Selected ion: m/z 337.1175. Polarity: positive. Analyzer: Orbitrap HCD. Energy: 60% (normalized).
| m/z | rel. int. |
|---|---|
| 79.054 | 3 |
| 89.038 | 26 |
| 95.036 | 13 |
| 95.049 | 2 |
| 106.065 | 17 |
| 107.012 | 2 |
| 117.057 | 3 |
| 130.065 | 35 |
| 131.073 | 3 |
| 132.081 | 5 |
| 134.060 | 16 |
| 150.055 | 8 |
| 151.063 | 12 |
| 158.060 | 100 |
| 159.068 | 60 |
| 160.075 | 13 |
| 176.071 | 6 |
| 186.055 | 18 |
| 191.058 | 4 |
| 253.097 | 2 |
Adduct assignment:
[M+H]+
Which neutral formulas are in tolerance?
C20H17FN2S (+1.7 ppm), C19H16N2O4 (-2.3 ppm), C10H15F3N8S (+2.9 ppm), C11H18ClFN6O3 (-3.2 ppm), C13H21ClF4O3 (-3.9 ppm); 39 CHNOPSFCl formulas within 5 ppm
Which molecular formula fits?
C19H16N2O4
Formula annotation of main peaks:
159.068 C10H9NO+; 158.060 C10H8NO+; 130.065 C9H8N+
Identity:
CeMMEC13
Annotation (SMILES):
Cn1c(=O)cc(C(=O)Nc2ccc3c(c2)OCCO3)c2ccccc21
